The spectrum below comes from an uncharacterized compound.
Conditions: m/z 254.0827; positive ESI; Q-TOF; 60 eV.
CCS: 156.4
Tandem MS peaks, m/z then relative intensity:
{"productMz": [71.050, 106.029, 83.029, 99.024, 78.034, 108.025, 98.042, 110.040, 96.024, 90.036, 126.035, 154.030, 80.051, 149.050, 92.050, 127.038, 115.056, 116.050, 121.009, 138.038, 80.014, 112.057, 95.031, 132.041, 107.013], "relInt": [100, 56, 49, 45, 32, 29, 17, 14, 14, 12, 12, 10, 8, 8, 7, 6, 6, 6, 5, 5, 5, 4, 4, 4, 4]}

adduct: [M+H]+
formula: C12H12FNO4
smiles: N(C(=O)C1CCCO1)c1cc(C(=O)O)ccc1F
name: 4-fluoro-3-[(2S)-oxolane-2-amido]benzoic acid
